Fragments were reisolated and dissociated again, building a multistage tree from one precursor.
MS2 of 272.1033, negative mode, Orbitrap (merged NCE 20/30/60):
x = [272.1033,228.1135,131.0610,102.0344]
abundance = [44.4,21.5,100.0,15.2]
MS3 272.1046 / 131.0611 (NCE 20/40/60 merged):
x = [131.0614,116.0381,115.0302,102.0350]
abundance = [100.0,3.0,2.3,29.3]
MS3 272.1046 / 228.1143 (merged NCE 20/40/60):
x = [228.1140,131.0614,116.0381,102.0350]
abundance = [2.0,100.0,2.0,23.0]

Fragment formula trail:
C14H14N3O3-, minus C6H7NO3 gives C8H7N2-
C14H14N3O3-, minus CO2 gives C13H14N3O-
Question: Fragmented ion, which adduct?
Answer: [M-H]-
Question: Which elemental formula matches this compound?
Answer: C14H15N3O3
Question: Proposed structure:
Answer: Cn1nc(C(=O)N2CCC(C(=O)O)C2)c2ccccc21
